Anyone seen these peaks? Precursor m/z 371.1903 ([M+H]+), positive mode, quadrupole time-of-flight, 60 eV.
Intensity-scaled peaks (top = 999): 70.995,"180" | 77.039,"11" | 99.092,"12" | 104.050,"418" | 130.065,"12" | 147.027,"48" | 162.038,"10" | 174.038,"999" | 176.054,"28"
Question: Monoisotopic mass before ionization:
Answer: 370.1827
Question: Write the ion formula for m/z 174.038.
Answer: C10H8NS+
Question: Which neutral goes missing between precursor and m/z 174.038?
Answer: C10H19N3O
Question: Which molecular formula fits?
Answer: C20H26N4OS
Question: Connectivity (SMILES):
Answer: C1CN(C(=O)NC2CCCC2)CCN1Cc1csc(-c2ccccc2)n1
